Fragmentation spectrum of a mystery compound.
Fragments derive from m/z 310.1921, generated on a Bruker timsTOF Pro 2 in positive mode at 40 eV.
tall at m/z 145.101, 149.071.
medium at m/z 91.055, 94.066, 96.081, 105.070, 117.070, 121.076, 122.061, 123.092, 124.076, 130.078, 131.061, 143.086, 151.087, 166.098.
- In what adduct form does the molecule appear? [M+H]+
- Elemental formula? C19H23N3O
- Structure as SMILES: CC(C)c1ncncc1C(=O)NCC1(C)Cc2ccccc2C1
